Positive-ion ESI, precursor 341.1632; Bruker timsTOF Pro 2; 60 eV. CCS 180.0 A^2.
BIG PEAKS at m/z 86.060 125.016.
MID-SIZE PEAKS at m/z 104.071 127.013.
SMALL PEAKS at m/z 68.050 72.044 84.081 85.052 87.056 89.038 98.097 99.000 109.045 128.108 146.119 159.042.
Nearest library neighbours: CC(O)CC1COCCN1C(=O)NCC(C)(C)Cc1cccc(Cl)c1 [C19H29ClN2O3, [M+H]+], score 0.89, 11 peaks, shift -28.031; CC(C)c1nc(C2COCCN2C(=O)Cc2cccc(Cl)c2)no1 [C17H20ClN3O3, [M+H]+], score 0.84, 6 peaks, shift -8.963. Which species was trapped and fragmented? [M+H]+. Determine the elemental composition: C17H25ClN2O3. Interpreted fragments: 128.108 C7H14NO+; 125.016 C7H6Cl+; 98.097 C6H12N+; 86.060 C4H8NO+. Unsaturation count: 6. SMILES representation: CCC(NC(=O)N1CCOCC1CC(C)O)c1cccc(Cl)c1.
